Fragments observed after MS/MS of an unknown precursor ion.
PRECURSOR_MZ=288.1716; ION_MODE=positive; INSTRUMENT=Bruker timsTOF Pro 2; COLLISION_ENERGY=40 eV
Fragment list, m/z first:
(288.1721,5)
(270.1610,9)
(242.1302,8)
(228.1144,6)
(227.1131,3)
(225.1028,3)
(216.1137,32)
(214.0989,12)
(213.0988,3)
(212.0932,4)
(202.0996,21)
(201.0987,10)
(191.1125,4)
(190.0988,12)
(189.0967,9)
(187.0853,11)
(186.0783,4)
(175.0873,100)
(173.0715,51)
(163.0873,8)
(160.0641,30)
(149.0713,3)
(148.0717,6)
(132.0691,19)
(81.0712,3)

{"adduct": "[M+H]+", "neutral_mass": "287.1634", "precursor_ion": "C16H22N3O2+", "fragments": "216.1137 C12H14N3O+; 175.0873 C10H11N2O+; 173.0715 C10H9N2O+", "formula": "C16H21N3O2", "rdbe": "8", "groups": "alcohol; methoxy; benzene ring", "smiles": "COc1ccc2nc(N3CCCC(O)CC3)c(C)nc2c1", "name": "1-(6-methoxy-3-methylquinoxalin-2-yl)azepan-4-ol"}
